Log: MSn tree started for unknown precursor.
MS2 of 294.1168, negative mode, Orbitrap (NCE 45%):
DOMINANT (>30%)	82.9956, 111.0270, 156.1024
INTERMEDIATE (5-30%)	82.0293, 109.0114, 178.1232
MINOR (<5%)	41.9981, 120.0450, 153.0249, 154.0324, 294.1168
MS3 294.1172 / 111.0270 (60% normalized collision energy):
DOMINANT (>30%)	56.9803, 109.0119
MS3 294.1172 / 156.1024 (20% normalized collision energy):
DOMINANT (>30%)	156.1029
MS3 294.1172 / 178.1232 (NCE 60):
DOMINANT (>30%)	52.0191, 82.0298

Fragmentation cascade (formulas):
C15H20NO3S-, minus C9H13NO3 gives C6H7S-
C15H20NO3S-, minus C7H6OS gives C8H14NO2-
C15H20NO3S-, minus C4H4O2S gives C11H16NO-
1. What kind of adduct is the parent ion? [M-H]-
2. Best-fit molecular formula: C15H21NO3S
3. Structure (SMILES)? O=C(O)CCC1CCN(C(=O)CCc2cccs2)CC1
